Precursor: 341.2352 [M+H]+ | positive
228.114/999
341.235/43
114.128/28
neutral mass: 340.2263
formula: C20H28N4O
fragments: 228.114 C13H14N3O+
smiles: c1(Cn2ccnc2CCNC(=O)N2CCCC(C)C2C)ccccc1
instrument: Bruker timsTOF Pro 2
collision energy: 20 eV
